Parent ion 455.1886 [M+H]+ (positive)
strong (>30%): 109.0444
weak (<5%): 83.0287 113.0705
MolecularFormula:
C24H24F2N4O3
Peak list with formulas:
109.0444 C7H6F+
What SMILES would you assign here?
CC(=O)N1CCN(C(=O)c2cn(Cc3ccc(F)cc3)nc2OCc2ccc(F)cc2)CC1
Which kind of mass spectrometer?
Orbitrap ID-X
CE:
NCE 60%
